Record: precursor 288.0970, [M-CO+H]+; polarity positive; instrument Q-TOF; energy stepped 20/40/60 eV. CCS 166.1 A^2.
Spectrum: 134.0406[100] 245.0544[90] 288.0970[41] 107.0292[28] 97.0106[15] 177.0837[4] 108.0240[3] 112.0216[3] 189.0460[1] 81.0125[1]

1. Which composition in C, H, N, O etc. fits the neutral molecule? C16H14FN3OS
2. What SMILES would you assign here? N#Cc1ccc(F)c(CN2CCNC(=O)C2c2cccs2)c1
3. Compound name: 4-fluoro-3-{[3-oxo-2-(thiophen-2-yl)piperazin-1-yl]methyl}benzonitrile
